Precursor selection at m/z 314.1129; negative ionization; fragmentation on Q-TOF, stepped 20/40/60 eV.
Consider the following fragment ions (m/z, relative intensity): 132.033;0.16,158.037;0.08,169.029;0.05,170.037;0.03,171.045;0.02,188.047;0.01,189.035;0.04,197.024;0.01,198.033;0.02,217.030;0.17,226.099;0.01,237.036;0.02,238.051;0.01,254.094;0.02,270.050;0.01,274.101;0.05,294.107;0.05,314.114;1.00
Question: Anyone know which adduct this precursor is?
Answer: [M-H]-
Question: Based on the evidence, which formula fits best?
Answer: C14H16F3N3O2
Question: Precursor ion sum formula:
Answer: C14H15F3N3O2-
Question: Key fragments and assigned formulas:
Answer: 294.107 C14H14F2N3O2-; 158.037 C8H4N3O-; 132.033 C7H4N2O-
Question: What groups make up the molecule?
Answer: amide; benzene ring; imidazole; trifluoromethyl
Question: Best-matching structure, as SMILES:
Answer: CCCCN(CC(F)(F)F)C(=O)c1ccc2[nH]c(=O)[nH]c2c1
